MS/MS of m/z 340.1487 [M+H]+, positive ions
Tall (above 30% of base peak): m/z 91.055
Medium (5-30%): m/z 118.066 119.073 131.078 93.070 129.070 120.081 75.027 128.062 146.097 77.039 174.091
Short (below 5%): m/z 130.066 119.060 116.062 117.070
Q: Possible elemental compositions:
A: C19H21N3OS (+2.6 ppm), C11H22F5N3OS (+3.1 ppm), C11H17N9O4 (+3.2 ppm), C15H27ClFNO2S (-6.1 ppm); 50 CHNOPSFCl formulas within 10 ppm
Q: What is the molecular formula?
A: C19H21N3OS
Q: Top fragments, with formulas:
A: 120.081 C8H10N+; 119.073 C8H9N+; 118.066 C8H8N+; 93.070 C7H9+; 91.055 C7H7+
Q: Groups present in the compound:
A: amide; thioether; benzene ring; imidazole
Q: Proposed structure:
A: CSC(C)C(=O)NCc1ccc(Cn2cnc3ccccc32)cc1
Q: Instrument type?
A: Bruker timsTOF Pro 2
Q: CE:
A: 60 eV
Q: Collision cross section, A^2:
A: 184.1
